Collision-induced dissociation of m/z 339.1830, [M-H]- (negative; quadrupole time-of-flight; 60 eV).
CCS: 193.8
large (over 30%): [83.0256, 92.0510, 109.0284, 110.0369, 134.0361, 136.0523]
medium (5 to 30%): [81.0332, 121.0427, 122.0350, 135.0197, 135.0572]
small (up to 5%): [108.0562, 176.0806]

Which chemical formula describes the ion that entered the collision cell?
C19H23N4O2-
What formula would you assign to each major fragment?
136.0523 C6H6N3O-, 134.0361 C6H4N3O-, 121.0427 C6H5N2O-, 110.0369 C4H4N3O-, 92.0510 C6H6N-
What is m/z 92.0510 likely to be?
C6H6N-
Q: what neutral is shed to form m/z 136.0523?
C13H17NO
Candidate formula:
C19H24N4O2
Any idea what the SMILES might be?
CC(C)Oc1nccnc1N1CCC(C(=O)Nc2ccccc2)CC1
